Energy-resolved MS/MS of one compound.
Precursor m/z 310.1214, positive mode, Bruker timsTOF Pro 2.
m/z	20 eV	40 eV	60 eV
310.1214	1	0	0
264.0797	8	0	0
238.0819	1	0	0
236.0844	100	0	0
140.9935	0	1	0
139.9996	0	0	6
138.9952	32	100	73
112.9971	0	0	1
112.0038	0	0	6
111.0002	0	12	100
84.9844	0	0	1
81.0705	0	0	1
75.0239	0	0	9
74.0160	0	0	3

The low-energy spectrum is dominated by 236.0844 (C13H15ClNO+), the high-energy spectrum by 111.0002 (C6H4Cl+).
1. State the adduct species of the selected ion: [M+H]+
2. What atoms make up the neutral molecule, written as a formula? C16H20ClNO3
3. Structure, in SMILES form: CCOC(=O)C1(NC(=O)c2ccccc2Cl)CCCCC1
